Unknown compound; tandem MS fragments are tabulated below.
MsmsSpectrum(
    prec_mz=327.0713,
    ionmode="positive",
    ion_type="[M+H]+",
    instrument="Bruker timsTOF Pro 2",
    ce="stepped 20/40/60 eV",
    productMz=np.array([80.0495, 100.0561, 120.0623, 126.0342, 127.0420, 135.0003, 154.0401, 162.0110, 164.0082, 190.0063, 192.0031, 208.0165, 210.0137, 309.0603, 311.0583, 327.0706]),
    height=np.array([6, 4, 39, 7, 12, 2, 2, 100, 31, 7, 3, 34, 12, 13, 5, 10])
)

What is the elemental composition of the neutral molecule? C15H13ClF2N2O2. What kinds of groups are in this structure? amide, alcohol, benzene ring, pyridine, pyrrolidine, aryl chloride. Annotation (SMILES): O=C(c1ccc2ccc(Cl)cc2n1)N1CC(F)(F)CC1CO. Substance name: [1-(7-chloroquinoline-2-carbonyl)-4,4-difluoropyrrolidin-2-yl]methanol.
